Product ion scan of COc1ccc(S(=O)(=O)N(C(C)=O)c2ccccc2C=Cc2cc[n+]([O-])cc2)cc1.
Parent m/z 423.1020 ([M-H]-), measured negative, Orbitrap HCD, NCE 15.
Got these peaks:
| m/z | rel. int. | ion |
|---|---|---|
| 171.012 | 11 | C7H7O3S- |
| 251.082 | 14 | C15H11N2O2- |
| 381.090 | 100 | C20H17N2O4S- |
| 423.100 | 24 | C22H19N2O5S- |
